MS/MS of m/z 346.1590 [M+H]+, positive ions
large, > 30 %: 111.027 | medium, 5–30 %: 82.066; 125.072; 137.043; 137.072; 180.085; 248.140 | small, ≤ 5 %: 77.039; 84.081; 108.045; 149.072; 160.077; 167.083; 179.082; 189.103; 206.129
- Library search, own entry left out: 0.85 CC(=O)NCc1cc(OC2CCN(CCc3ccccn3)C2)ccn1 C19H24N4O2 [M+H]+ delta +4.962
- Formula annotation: C18H23N3O2S
- Formula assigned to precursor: C18H24N3O2S+
- Assigned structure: CC(=O)NCc1cc(OC2CCN(CCc3cccs3)C2)ccn1
- Instrument: Bruker timsTOF Pro 2
- Which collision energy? 40 eV
- CCS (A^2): 178.9
